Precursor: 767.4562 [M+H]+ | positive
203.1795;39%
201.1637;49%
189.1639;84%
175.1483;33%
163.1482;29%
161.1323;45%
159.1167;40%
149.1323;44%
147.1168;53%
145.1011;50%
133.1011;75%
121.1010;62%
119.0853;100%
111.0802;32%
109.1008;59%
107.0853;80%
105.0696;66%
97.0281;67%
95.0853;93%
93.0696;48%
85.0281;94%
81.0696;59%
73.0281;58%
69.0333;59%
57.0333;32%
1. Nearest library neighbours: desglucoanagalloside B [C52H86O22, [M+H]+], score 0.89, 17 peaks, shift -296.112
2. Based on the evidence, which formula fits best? C41H66O13
3. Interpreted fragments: 119.0853 C9H11+; 95.0853 C7H11+; 85.0281 C4H5O2+
4. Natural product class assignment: Terpenoids; Triterpenoids; Oleanane triterpenoids
5. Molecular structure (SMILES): CC1(C)CCC2(C(=O)O)CCC3(C)C(=CCC4C5(C)CCC(OC6OCC(O)C(O)C6OC6OC(CO)C(O)C(O)C6O)C(C)(CO)C5CCC43C)C2C1
6. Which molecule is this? Cauloside C
7. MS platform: Orbitrap ID-X
8. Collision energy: NCE 60
